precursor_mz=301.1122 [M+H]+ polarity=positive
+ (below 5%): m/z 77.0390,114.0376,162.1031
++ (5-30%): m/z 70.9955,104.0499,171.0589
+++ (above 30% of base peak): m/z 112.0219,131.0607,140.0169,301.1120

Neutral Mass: 300.1045
Candidate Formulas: C15H16N4OS (+1.5 ppm), C13H23Cl2FO2 (-3.3 ppm), C11H16N4O6 (-6.9 ppm); 41 CHNOPSFCl formulas within 10 ppm
Formula: C15H16N4OS
Smiles: Cc1nc(C)c(C(=O)N(C)Cc2nc3ccccc3[nH]2)s1
Instrument: Bruker timsTOF Pro 2
Collision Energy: stepped 20/40/60 eV
Ccs: 173.6
